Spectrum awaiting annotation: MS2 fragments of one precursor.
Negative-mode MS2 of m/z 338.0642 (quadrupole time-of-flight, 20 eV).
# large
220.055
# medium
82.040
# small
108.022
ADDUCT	[M-H]-
FORMULA	C14H17N3O3S2
SMILES	O=C(CCc1ccsc1)Nc1ccnn1C1CCS(=O)(=O)C1
